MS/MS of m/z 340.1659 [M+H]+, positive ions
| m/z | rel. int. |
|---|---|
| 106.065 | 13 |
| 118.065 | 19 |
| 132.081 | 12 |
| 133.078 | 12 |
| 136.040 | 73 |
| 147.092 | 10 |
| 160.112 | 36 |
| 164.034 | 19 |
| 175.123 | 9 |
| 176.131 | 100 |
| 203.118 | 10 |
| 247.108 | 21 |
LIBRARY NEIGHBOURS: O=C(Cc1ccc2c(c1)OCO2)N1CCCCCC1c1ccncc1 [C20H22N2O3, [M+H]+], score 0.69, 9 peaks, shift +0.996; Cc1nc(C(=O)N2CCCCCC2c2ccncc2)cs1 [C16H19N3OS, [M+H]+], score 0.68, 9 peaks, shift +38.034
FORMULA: C19H21N3O3
SMILES: COC(=O)c1cccc(C(=O)N2CCCCCC2c2ccncc2)n1
NAME: methyl 6-[2-(pyridin-4-yl)azepane-1-carbonyl]pyridine-2-carboxylate
INSTRUMENT: Bruker timsTOF Pro 2
COLLISION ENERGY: 40 eV
CCS: 179.4
